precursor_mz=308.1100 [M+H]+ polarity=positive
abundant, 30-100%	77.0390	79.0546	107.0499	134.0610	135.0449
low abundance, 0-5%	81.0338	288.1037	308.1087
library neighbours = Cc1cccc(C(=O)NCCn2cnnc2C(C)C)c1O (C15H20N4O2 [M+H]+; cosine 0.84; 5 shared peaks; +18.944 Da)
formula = C16H15F2NO3
smiles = Cc1cccc(OC(F)F)c1NC(=O)C1CC1c1ccco1
instrument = Bruker timsTOF Pro 2
collision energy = stepped 20/40/60 eV
ccs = 162.0
